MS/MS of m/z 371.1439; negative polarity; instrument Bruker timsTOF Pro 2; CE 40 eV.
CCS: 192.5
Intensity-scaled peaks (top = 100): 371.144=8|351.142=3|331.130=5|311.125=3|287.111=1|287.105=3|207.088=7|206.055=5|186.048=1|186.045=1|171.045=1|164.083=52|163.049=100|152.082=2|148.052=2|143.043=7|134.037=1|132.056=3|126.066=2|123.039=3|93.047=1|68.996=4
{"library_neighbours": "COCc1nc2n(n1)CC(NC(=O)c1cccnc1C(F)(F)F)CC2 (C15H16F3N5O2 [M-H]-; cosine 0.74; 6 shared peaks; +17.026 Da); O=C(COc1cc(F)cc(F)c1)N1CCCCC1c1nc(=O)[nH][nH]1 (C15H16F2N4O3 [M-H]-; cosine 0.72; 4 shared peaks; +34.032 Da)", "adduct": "[M-H]-", "candidate_formulas": "C15H27F2O6P (-0.4 ppm), C15H19F3N6O2 (-2.6 ppm), C15H22F2N6OS (-8.6 ppm); 95 CHNOPSFCl formulas within 10 ppm", "formula": "C15H19F3N6O2", "smiles": "COCc1nc2n(n1)CC(NC(=O)c1cn(CC(F)(F)F)nc1C)CC2"}
